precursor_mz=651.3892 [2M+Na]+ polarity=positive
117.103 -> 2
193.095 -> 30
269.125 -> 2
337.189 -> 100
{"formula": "C19H26N2O2", "smiles": "CCNC(=O)CCCC(=O)N1CC2(CCC2)C1c1ccccc1", "instrument": "Bruker timsTOF Pro 2", "collision_energy": "60 eV", "ccs": "262.0"}
